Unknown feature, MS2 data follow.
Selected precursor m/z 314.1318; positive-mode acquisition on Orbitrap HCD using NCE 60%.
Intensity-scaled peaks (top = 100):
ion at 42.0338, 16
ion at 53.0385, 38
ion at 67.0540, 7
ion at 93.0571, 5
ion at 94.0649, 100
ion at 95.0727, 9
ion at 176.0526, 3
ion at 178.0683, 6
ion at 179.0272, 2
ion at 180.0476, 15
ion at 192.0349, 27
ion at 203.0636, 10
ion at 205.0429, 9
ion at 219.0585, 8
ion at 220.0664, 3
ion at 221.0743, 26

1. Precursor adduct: [M+H]+
2. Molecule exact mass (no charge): 313.1249
3. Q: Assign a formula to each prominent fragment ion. 192.0349 C9H8N2OS+, 94.0649 C6H8N+, 53.0385 C4H5+
4. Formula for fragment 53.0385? C4H5+
5. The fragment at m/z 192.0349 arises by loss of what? C8H12N
6. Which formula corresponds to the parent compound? C17H19N3OS
7. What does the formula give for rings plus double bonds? 10
8. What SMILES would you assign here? Cc1ccc(C)n1-n1c(C)nc2sc3c(c2c1=O)CCCC3
9. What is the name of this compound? 3-(2,5-dimethylpyrrol-1-yl)-2-methyl-5,6,7,8-tetrahydro-[1]benzothiolo[2,3-d]pyrimidin-4-one
